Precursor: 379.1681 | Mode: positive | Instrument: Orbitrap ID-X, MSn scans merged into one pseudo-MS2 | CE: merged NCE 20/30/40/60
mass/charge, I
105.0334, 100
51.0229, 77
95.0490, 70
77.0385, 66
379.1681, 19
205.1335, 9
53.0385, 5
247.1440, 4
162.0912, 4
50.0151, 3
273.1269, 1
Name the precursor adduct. [M+H]+. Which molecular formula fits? C19H26N2O4S. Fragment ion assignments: 247.1440 C14H19N2O2+, 205.1335 C12H17N2O+, 162.0912 C10H12NO+, 105.0334 C7H5O+, 95.0490 C6H7O+, 77.0385 C6H5+, 53.0385 C4H5+, 51.0229 C4H3+. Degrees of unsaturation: 8. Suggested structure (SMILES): O=C(CS(=O)(=O)C1CCCC1)N1CCCN(C(=O)c2ccccc2)CC1.
